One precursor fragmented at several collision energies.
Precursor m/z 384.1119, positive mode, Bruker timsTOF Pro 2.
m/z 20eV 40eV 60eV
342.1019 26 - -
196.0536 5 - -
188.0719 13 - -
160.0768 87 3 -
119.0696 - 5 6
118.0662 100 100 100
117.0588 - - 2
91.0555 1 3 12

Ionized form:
[M+H]+
Q: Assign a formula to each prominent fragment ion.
342.1019 C18H17ClN3O2+; 160.0768 C10H10NO+; 118.0662 C8H8N+; 91.0555 C7H7+
Formula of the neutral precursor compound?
C20H18ClN3O3
Proposed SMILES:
c1cccc2c1N(C(C)=O)C(c1nc(-c3ccc(OCC)c(Cl)c3)no1)C2
